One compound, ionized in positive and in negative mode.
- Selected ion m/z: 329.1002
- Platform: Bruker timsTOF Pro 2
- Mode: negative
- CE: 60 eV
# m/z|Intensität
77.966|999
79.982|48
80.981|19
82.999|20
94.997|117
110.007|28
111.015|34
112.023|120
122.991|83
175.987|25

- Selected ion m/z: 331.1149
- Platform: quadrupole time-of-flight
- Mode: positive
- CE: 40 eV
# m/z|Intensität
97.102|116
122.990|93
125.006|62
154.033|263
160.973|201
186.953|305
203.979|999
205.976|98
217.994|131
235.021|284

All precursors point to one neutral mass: 330.1075 from 329.1002 as [M-H]-; 330.1076 from 331.1149 as [M+H]+.
formula	C14H22N2O3S2
fragments	from the [M+H]+ precursor, 235.021 C7H11N2O3S2+; 203.979 C6H6NO3S2+; 186.953 C6H3O3S2+; 160.973 C5H5O2S2+; 154.033 C7H8NOS+
smiles	Cc1cc(S(N)(=O)=O)sc1C(=O)N(C)CC1CCCCC1
